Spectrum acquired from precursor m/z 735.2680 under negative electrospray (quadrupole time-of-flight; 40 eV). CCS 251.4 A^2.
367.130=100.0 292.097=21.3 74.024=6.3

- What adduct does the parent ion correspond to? [2M-H]-
- Calc. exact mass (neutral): 368.1372
- Top-ranked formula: C20H20N2O5
- Key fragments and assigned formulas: 367.130 C20H19N2O5-; 292.097 C18H14NO3-; 74.024 C2H4NO2-
- Are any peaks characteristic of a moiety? 74.024 = glycinate
- SMILES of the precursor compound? O=C(O)CNC(=O)Cc1ccc(NC(=O)C2OCCc3ccccc32)cc1
